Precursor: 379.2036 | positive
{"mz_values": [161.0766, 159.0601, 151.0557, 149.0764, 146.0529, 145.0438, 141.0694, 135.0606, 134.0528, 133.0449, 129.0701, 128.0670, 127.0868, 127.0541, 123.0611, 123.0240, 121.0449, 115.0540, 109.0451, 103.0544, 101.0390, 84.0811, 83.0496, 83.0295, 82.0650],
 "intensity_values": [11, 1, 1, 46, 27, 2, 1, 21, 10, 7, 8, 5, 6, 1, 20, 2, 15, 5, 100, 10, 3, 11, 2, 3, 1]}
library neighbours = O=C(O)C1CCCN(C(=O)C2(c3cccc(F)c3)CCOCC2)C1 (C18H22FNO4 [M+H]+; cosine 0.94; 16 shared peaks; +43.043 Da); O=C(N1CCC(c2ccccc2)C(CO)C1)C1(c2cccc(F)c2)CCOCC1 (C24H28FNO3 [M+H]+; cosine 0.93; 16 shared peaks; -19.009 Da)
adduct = [M+H]+
formula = C20H27FN2O4
fragments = 149.0764 C10H10F+; 146.0529 C10H7F+; 135.0606 C9H8F+; 123.0611 C8H8F+; 109.0451 C7H6F+
groups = amide; carbamate; benzene ring; piperidine; aryl fluoride
smiles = CCOC(=O)N1CCC(NC(=O)C2(c3cccc(F)c3)CCOCC2)CC1
instrument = Bruker timsTOF Pro 2
collision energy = 60 eV
ccs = 189.5
